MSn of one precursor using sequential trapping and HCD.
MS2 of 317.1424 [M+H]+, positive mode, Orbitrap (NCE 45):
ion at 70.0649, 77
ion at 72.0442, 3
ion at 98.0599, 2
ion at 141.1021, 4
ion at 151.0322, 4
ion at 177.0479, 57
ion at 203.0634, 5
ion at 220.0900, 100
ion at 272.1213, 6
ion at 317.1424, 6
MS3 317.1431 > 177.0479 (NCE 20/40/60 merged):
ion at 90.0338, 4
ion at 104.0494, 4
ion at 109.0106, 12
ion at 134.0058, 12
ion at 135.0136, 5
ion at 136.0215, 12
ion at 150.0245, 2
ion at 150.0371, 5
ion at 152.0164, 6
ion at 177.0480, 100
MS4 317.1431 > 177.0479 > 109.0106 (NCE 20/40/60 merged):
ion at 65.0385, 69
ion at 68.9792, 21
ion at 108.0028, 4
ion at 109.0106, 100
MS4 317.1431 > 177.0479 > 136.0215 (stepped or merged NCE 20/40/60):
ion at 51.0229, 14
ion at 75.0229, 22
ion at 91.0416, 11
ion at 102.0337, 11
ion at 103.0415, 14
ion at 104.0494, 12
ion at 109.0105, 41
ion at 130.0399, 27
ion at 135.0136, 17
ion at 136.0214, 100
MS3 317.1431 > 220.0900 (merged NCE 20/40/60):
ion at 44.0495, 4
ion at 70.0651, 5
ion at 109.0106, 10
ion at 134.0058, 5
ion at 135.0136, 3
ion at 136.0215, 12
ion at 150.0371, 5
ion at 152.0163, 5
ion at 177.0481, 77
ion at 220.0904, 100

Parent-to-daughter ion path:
C16H21N4OS+ -(C7H12N2O)-> C9H9N2S+ -(C2H3N)-> C7H6NS+
C16H21N4OS+ -(C5H7NO)-> C11H14N3S+
formula	C16H20N4OS
name	3-[4-(1,2-benzothiazol-3-yl)piperazin-1-yl]piperidin-2-one
smiles	O=C1NCCCC1N1CCN(c2nsc3ccccc23)CC1
